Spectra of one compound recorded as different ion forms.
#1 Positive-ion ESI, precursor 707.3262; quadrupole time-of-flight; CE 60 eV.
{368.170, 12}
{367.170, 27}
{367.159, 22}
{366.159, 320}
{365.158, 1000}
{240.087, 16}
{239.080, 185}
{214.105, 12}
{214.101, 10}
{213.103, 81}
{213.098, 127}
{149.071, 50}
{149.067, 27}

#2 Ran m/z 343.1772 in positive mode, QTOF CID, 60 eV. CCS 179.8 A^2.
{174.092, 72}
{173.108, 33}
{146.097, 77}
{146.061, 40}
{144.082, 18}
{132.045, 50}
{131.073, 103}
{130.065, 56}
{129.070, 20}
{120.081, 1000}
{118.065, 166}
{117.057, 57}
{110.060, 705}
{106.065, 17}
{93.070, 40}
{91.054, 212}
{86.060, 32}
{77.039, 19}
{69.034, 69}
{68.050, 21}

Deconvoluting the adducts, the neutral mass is 342.1685 from 707.3262 as [2M+Na]+, 342.1699 from 343.1772 as [M+H]+.
Q: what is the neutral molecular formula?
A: C18H22N4O3
Q: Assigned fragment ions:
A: from the [2M+Na]+ precursor, 365.158 C18H22N4NaO3+, 239.080 C12H12N2NaO2+
Q: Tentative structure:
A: Cc1ccc(N2CCC(NC(=O)NCc3nc(C)c(C)o3)C2=O)cc1
